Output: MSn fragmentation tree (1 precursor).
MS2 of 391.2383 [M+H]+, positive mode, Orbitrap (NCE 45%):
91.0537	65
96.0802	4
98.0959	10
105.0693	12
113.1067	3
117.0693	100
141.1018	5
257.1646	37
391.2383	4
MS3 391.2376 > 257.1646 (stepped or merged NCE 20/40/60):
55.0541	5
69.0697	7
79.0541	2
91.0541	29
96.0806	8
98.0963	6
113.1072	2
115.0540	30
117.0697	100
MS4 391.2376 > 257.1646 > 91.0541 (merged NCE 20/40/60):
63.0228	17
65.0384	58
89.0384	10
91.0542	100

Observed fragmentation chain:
C25H31N2O2+ -(C9H10O)-> C16H21N2O+ -(C9H14N2O)-> C7H7+
Neutral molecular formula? C25H30N2O2. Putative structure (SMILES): N1=C(C(CC)(CC)C2=NC(Cc3ccccc3)CO2)OCC1Cc1ccccc1.
